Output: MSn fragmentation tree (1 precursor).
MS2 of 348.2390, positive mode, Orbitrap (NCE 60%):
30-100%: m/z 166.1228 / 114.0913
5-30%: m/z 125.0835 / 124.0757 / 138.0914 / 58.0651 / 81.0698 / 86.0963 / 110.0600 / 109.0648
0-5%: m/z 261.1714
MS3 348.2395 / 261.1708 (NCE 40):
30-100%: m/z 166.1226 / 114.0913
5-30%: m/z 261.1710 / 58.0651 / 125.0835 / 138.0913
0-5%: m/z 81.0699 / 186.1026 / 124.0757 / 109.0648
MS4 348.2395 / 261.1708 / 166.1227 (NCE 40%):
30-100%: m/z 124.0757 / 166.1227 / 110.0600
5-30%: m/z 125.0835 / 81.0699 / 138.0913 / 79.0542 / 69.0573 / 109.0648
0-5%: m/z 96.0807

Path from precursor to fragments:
C18H30N5O2+, minus C4H9NO gives C14H21N4O+, minus C4H5N3 gives C10H16NO+
1. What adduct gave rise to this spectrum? [M+H]+
2. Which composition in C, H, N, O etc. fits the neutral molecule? C18H29N5O2
3. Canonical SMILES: CN(CCN1CCOCC1)C(=O)C1CCC(Nc2cnccn2)CC1
